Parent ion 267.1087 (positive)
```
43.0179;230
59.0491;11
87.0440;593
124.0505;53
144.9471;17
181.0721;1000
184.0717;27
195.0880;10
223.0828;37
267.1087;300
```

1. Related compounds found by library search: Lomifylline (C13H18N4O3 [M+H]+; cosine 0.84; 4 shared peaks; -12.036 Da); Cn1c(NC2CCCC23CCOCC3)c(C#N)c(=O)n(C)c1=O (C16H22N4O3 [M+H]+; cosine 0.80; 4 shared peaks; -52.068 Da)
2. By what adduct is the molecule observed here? [M+H]+
3. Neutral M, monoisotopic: 266.1015
4. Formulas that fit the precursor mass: C11H14N4O4 (-0.3 ppm), C10H18O8 (+4.7 ppm), C12H15FN4S (+4.8 ppm); 9 CHNOPSFCl formulas within 5 ppm
5. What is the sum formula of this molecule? C11H14N4O4
6. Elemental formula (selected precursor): C11H15N4O4+
7. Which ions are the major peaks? 223.0828 C9H11N4O3+; 181.0721 C7H9N4O2+; 87.0440 C4H7O2+; 43.0179 C2H3O+
8. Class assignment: Purines and purine derivatives
9. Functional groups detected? imidazole; pyrimidine
10. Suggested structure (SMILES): Cn1c(=O)c2c(ncn2CC2OCCO2)n(C)c1=O
11. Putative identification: Doxofylline
12. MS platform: Orbitrap ID-X
13. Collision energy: NCE 30
